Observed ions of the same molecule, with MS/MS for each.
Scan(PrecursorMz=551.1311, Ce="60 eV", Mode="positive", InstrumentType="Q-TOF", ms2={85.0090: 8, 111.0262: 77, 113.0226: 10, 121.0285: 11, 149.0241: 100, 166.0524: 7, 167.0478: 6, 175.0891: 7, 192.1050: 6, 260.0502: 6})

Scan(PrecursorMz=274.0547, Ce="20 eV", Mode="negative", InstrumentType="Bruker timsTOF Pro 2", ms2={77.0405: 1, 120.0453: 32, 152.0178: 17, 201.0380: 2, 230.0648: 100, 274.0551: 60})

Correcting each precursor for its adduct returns 275.0619 from 551.1311 as [2M+H]+, 275.0620 from 274.0547 as [M-H]-.
Which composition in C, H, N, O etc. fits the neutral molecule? C14H13NO3S. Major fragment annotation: from the [2M+H]+ precursor, 149.0241 C8H5O3+, 121.0285 C7H5O2+, 111.0262 C6H7S+, 85.0090 C4H5S+. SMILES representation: O=C(O)c1cccc(C(=O)NCCc2ccsc2)c1.
